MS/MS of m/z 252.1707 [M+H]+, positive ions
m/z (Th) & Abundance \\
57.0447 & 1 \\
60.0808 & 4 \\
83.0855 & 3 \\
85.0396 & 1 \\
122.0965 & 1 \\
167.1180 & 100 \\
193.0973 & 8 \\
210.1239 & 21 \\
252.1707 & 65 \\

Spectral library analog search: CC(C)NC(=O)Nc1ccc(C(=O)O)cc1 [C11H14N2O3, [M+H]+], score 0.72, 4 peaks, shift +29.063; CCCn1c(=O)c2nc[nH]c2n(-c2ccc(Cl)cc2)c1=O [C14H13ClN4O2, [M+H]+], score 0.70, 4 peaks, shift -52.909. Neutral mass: 251.1634. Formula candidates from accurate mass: C13H21N3O2 (+0.2 ppm), C8H22ClN7 (+3.6 ppm), C10H22FN3O3 (-4.4 ppm). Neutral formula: C13H21N3O2. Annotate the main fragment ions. 210.1239 C10H16N3O2+, 193.0973 C10H13N2O2+, 167.1180 C9H15N2O+, 60.0808 C3H10N+. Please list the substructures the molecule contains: urea. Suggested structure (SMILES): CC(C)NC(=O)Nc1cc(C2(C)CCCC2)on1. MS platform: Orbitrap ID-X. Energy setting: NCE 20%.
